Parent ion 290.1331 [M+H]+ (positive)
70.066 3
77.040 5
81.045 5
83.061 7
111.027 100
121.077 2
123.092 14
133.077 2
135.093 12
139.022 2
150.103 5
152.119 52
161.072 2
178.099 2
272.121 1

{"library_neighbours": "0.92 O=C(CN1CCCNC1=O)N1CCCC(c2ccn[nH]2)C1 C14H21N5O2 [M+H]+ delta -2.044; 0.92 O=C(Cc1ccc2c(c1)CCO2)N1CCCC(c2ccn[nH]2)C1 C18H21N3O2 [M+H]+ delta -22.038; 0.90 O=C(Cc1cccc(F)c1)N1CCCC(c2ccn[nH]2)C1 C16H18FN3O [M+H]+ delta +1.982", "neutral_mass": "289.1249", "candidate_formulas": "C12H17F6N (-2.4 ppm), C15H19N3OS (+3.3 ppm), C11H19N3O6 (-5.4 ppm), C10H19F4N3S (+7.8 ppm), C9H19ClF3N5 (-7.9 ppm); 27 CHNOPSFCl formulas within 10 ppm", "formula": "C15H19N3OS", "precursor_ion": "C15H20N3OS+", "groups": "amide; piperidine; thiophene; pyrazole", "smiles": "CC(C(=O)N1CCCC(c2ccn[nH]2)C1)c1cccs1", "instrument": "Bruker timsTOF Pro 2", "collision_energy": "40 eV", "ccs": "161.2"}
